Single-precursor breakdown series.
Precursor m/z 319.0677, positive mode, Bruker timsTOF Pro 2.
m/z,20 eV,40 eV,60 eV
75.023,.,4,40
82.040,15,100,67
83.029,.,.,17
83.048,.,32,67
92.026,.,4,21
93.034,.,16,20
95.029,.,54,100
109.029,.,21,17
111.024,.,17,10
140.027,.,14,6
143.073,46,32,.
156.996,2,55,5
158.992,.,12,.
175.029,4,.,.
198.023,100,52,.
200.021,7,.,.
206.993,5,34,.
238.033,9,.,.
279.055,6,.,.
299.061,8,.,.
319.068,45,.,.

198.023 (C8H8NO3S+) rules the low-energy spectrum, and 95.029 (C6H4F+) rules the high-energy one.
Precursor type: [M+H]+. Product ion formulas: 206.993 C7H5F2O3S+, 198.023 C8H8NO3S+, 156.996 C6H5O3S+, 95.029 C6H4F+, 93.034 C6H5O+, 82.040 C3H4N3+, 75.023 C6H3+. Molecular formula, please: C11H12F2N4O3S. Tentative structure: CN(Cc1nnc[nH]1)S(=O)(=O)c1ccccc1OC(F)F.
